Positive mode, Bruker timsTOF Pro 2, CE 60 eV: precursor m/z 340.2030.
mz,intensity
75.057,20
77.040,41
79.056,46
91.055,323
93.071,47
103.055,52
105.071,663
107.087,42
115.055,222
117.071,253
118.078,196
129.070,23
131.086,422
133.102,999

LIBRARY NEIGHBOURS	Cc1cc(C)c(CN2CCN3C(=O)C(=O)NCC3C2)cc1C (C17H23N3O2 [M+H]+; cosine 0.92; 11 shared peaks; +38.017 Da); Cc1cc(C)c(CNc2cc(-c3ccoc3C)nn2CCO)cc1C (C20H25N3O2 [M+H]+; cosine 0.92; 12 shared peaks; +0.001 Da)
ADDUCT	[M+H]+
FORMULA	C20H25N3O2
PRECURSOR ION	C20H26N3O2+
DIAGNOSTIC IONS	91.055 = benzyl/tropylium, 77.040 = phenyl
RDBE	10
SMILES	Cc1ccc(C)c(C(C)NC(=O)CNC(=O)NCc2ccccc2)c1
NAME	2-[(benzylcarbamoyl)amino]-N-[1-(2,5-dimethylphenyl)ethyl]acetamide
